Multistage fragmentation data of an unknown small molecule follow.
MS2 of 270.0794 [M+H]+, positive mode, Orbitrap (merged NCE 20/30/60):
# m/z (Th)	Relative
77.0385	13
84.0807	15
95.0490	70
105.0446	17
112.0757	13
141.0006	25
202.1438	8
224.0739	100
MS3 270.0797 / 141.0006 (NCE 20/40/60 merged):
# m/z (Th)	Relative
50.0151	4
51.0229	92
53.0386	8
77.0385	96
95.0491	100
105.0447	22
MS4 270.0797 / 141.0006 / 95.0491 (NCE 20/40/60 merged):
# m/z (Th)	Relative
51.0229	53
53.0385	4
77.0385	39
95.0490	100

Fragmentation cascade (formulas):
C12H16NO4S+, minus C6H11NO2 gives C6H5O2S+
{"formula": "C12H15NO4S", "smiles": "S(=O)(=O)(c1ccccc1)N1CCCCC1C(=O)O"}
